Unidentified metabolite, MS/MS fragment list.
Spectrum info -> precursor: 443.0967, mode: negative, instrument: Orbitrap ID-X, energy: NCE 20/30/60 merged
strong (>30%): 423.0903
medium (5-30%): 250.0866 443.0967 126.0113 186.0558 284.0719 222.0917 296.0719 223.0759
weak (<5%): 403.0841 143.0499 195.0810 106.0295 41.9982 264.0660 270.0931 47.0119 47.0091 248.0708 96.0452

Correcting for [M-H]-, the parent compound comes out at 443.0967 + 1.0073 = 444.1040 Da.
Mass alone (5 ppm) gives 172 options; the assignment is C23H19ClF2N2O3, error -2.8 ppm, RDBE 14.
Peak-by-peak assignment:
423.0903 C23H17ClFN2O3-, loss of hydrogen fluoride (FH)
403.0841 C23H16ClN2O3-, loss of F2H2
250.0866 C16H12NO2-, loss of C7H6ClF2NO
223.0759 C15H11O2-, loss of C8H7ClF2N2O
222.0917 C15H12NO-, loss of C8H6ClF2NO2
186.0558 C11H8NO2-, loss of C12H10ClF2NO
126.0113 C6H5ClN-, loss of C17H13F2NO3
Possible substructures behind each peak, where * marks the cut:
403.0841 *C1(*)CC(C(=O)Nc2ccc(Cl)cc2)CN(C(=O)c2cccc(-c3ccco3)c2)C1
186.0558 *N(*)C(=O)c1cccc(-c2ccco2)c1
126.0113 *Nc1ccc(Cl)cc1
Compound: O=C(Nc1ccc(Cl)cc1)C1CN(C(=O)c2cccc(-c3ccco3)c2)CC(F)(F)C1; Formula: C23H19ClF2N2O3
What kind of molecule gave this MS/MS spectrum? Benzoyl derivatives
